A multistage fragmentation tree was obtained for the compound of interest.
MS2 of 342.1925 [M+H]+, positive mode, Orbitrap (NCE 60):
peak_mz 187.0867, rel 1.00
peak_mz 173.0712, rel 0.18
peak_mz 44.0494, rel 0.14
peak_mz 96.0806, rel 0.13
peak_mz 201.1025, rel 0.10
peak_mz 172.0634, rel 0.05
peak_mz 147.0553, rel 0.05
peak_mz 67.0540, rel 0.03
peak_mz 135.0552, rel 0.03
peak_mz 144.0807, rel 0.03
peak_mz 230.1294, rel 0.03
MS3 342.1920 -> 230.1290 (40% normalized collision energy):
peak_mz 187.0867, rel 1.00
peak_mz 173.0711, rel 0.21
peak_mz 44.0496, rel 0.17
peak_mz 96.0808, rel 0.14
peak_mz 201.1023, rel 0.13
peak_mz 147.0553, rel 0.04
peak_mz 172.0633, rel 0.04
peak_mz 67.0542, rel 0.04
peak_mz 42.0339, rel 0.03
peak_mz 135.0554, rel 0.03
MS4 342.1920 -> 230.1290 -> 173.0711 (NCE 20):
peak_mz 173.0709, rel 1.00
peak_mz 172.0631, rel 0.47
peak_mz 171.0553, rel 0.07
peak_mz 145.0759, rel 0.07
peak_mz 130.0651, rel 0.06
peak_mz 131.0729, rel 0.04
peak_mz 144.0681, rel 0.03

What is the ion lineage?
C18H24N5O2+ -(C5H8N2O)-> C13H16N3O+ -(C3H7N)-> C10H9N2O+
FORMULA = C18H23N5O2
SMILES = CC(C)c1noc(CN2CCC(n3c(=O)[nH]c4ccccc43)CC2)n1
